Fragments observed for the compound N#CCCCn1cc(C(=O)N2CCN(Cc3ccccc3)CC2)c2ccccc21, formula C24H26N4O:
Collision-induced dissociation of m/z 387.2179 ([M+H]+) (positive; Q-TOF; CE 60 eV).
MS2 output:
mz,intensity
211.0874,100
158.0604,5
157.0543,5
156.0820,6
155.0612,4
144.0455,82
143.0740,6
143.0376,26
130.0660,16
116.0505,34
89.0394,5
CCS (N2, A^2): 195.3
